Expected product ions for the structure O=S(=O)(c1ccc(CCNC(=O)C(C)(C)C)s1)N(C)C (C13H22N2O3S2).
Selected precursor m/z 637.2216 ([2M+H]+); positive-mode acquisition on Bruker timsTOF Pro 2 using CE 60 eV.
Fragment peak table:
| m/z | rel. int. | ion |
|---|---|---|
| 93.0574 | 9 | C6H7N+ |
| 102.0918 | 26 | C5H12NO+ |
| 108.0118 | 14 | C2H6NO2S+ |
| 111.0272 | 21 | C6H7S+ |
| 114.0918 | 26 | C6H12NO+ |
| 126.0381 | 34 | C6H8NS+ |
| 154.0690 | 73 |  |
| 172.9694 | 10 |  |
| 189.9995 | 19 | C6H8NO2S2+ |
| 206.0288 | 11 | C7H12NO2S2+ |
| 210.0949 | 47 | C11H16NOS+ |
| 218.0310 | 100 | C8H12NO2S2+ |
| 226.0911 | 15 |  |
Ion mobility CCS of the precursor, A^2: 236.0
